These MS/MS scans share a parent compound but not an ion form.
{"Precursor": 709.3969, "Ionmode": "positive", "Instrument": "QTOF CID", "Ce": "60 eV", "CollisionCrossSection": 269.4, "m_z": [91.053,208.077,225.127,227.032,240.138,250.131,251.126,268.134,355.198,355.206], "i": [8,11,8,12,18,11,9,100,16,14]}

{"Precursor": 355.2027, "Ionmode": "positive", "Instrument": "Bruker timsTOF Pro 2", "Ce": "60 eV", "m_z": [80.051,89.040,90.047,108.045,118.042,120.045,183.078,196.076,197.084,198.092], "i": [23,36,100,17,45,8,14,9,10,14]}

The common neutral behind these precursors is 354.1948 from 709.3969 as [2M+H]+; 354.1954 from 355.2027 as [M+H]+.
FORMULA	C21H26N2O3
FRAGMENTS	from the [2M+H]+ precursor, 268.134 C17H18NO2+; 240.138 C16H18NO+; 208.077 C14H10NO+; 91.053 C7H7+
SMILES	C1COCCN1Cc1ccc(C(=O)Nc2ccccc2OCCC)cc1
